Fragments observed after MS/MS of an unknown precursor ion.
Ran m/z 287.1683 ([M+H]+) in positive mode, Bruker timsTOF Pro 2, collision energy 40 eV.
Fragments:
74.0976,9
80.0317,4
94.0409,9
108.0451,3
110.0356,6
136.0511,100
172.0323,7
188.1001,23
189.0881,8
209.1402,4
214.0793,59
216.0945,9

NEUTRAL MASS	286.1605
NEUTRAL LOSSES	C4H11N (diethylamine) to 214.0793
FORMULA	C13H20F2N4O
RDBE	5
SMILES	CCN(CC)C(=O)c1cnn2c1NC(C)CC2C(F)F
